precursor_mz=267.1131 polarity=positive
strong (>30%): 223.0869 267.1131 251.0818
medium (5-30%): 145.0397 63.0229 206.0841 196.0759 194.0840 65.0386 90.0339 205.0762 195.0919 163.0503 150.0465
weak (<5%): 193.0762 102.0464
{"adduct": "[M+H]+", "formula": "C16H14N2O2", "fragments": "251.0818 C15H11N2O2+, 223.0869 C14H11N2O+, 206.0841 C14H10N2+, 194.0840 C13H10N2+, 145.0397 C8H5N2O+", "smiles": "COc1cc2ncc(-c3ccccc3)nc2cc1OC", "instrument": "Orbitrap ID-X, MSn scans merged into one pseudo-MS2", "collision_energy": "NCE 20/40/45/60 merged"}
